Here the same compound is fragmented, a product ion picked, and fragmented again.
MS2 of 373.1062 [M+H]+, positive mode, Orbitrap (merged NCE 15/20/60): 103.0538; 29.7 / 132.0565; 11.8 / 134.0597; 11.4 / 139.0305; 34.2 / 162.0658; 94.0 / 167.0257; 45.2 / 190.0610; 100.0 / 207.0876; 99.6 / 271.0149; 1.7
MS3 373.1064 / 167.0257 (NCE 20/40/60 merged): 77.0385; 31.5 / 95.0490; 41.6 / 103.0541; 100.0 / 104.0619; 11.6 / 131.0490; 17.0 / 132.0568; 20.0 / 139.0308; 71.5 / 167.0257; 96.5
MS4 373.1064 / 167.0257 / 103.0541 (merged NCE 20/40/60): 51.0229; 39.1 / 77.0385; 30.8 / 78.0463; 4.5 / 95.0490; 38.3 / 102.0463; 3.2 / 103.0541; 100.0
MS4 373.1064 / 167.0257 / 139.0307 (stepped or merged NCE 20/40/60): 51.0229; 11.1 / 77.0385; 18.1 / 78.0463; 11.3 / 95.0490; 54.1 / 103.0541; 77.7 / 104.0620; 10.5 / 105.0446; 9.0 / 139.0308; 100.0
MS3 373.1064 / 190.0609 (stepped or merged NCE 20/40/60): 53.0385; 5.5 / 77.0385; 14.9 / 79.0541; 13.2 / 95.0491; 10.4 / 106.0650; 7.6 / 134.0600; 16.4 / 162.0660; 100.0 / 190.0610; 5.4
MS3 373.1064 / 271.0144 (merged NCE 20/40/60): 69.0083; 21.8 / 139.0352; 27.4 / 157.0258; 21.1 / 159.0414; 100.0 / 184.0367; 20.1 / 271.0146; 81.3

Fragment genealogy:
C18H18ClN4O3+, minus C9H10N4O2 gives C9H8ClO+, minus CHClO gives C8H7+
C18H18ClN4O3+, minus C9H10N4O2 gives C9H8ClO+, minus CO gives C8H8Cl+
C18H18ClN4O3+, minus C9H10ClNO gives C9H8N3O2+
{"formula": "C18H17ClN4O3", "smiles": "Cc1nc2cc[nH]n2c(=O)c1CC(=O)NC1CCOc2c(Cl)cccc21"}
